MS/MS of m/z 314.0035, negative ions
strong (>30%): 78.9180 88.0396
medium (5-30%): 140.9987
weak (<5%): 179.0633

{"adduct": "[M-H]-", "formula": "C12H14BrNO4", "fragments": "88.0396 C3H6NO2-; 78.9180 Br-", "diagnostic_ions": "78.9180 = bromide", "smiles": "COCC(=O)NC(CC(=O)O)c1cccc(Br)c1", "name": "3-(3-bromophenyl)-3-(2-methoxyacetamido)propanoic acid", "instrument": "Bruker timsTOF Pro 2", "collision_energy": "60 eV", "ccs": "176.8"}
